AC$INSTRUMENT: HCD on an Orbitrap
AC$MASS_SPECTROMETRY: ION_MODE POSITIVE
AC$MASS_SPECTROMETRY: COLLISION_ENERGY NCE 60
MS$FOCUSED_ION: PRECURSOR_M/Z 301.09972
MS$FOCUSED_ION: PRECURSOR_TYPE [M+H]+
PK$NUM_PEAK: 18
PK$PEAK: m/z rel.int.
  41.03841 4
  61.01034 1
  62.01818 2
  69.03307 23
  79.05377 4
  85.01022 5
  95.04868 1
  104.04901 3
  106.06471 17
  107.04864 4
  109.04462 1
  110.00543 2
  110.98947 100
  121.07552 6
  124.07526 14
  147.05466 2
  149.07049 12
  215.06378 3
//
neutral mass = 300.0932
candidate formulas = C11H17ClN6S (+0.2 ppm), C8H20N4O4S2 (-0.5 ppm), C10H19Cl2FN4O (+1.5 ppm), C16H16N2O2S (-2.7 ppm); 25 CHNOPSFCl formulas within 5 ppm
formula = C16H16N2O2S
rdbe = 10
smiles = Cc1c(NC(=O)c2cccs2)cccc1NC(=O)C1CC1
